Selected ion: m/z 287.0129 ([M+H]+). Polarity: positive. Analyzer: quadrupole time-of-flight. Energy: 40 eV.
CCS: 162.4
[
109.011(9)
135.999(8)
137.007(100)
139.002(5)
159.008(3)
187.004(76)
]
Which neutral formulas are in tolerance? C11H8F2N2OS2 (+3.5 ppm), C14H7FN2S2 (+7.5 ppm), C14H7O5P (+8.8 ppm); 58 CHNOPSFCl formulas within 10 ppm. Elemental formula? C11H8F2N2OS2. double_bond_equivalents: 8. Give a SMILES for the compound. O=C(Nc1nccs1)c1ccc(SC(F)F)cc1. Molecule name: 4-[(difluoromethyl)sulfanyl]-N-(1,3-thiazol-2-yl)benzamide.
